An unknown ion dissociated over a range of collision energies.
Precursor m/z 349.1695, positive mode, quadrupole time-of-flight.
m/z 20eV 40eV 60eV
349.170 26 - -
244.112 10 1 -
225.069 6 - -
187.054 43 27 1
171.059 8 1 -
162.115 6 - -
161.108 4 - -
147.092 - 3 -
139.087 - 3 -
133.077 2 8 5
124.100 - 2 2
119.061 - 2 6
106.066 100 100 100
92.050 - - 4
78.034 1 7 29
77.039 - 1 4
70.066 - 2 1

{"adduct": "[M+H]+", "fragments": "244.112 C10H18N3O2S+; 187.054 C7H11N2O2S+; 106.066 C7H8N+; 78.034 C5H4N+", "formula": "C17H24N4O2S", "smiles": "N(C1CC1)(C(C)c1ccccn1)S(=O)(=O)c1c(C)nn(CC)c1C"}
